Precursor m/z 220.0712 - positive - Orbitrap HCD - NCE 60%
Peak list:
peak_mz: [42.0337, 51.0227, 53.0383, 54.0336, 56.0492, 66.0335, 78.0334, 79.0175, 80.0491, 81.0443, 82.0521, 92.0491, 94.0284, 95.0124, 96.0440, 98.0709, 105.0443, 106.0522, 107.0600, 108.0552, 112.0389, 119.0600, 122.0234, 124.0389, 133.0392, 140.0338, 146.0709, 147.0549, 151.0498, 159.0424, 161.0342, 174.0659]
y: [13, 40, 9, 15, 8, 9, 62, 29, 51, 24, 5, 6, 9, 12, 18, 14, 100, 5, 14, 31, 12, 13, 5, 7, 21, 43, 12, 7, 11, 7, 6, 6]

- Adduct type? [M+H]+
- What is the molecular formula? C10H9N3O3
- Any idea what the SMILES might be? Cn1cc(-n2cc(C(=O)O)ccc2=O)cn1
